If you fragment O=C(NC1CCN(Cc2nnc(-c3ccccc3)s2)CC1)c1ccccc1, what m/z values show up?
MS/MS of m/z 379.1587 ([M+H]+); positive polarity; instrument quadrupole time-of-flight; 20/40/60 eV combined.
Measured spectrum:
217.134 : 100.0 C13H17N2O+; 105.034 : 91.2 C7H5O+; 174.092 : 56.8 C11H12NO+; 379.160 : 20.1 C21H23N4OS+; 77.039 : 15.4 C6H5+
Collision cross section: 269.4
